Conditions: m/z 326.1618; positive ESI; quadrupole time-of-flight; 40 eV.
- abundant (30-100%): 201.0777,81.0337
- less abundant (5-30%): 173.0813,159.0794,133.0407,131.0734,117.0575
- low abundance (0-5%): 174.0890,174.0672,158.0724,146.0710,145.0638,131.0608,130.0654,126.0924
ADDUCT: [M+H]+
FORMULA: C17H19N5O2
GROUPS: urea; pyridine; furan; pyrazole
SMILES: o1cccc1CN(CC)C(=O)NCc1ccnc(-n2cccn2)c1
